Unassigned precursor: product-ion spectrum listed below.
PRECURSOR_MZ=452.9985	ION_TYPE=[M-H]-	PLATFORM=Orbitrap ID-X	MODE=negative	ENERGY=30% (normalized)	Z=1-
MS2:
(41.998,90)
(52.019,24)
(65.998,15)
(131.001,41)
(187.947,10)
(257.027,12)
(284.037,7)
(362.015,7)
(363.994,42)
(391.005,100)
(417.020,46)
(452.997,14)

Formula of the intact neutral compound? C18H15ClN2O6S2. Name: Sitaxsentan. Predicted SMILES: Cc1cc2c(cc1CC(=O)c1sccc1S(=O)(=O)Nc1onc(C)c1Cl)OCO2.
